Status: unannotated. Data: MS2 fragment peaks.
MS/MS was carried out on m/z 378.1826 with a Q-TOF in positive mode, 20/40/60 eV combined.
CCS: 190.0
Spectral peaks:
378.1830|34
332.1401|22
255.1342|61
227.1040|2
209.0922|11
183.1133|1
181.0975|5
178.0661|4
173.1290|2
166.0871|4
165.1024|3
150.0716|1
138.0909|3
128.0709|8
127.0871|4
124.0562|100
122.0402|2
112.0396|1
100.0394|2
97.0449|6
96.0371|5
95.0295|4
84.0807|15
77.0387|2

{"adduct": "[M+H]+", "formula": "C19H24FN3O4", "smiles": "CCOC(=O)NC1CCCN(C(=O)C2CC(=O)N(c3ccc(F)cc3)C2)C1"}
